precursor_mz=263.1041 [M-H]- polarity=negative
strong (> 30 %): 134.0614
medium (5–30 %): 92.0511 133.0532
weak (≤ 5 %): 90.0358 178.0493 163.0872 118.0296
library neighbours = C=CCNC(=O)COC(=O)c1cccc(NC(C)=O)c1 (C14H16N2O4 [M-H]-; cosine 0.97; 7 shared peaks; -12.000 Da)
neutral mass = 264.1110
formula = C13H16N2O4
fragments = 178.0493 C9H8NO3-; 163.0872 C9H11N2O-; 134.0614 C8H8NO-; 133.0532 C8H7NO-; 92.0511 C6H6N-; 90.0358 C6H4N-
smiles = O=C(COC(=O)c1cccc(NC(C)=O)c1)NCC
name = (ethylcarbamoyl)methyl 3-acetamidobenzoate
instrument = Bruker timsTOF Pro 2
collision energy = 40 eV
ccs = 158.9
